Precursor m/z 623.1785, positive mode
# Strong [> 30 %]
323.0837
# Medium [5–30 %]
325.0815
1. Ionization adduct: [2M+Na]+
2. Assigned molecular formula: C13H17FN2O3S
3. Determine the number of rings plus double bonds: 6
4. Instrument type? Bruker timsTOF Pro 2
5. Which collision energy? 40 eV
6. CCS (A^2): 234.7
